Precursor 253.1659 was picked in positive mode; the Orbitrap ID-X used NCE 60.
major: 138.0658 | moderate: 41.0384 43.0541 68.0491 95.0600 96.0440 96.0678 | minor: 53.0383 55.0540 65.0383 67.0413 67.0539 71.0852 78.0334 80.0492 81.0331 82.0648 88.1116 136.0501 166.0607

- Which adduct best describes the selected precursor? [M+H]+
- Provide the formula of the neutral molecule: C12H20N4O2
- Putative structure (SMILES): CC(C)CCNC(=O)C1CCn2c(n[nH]c2=O)C1
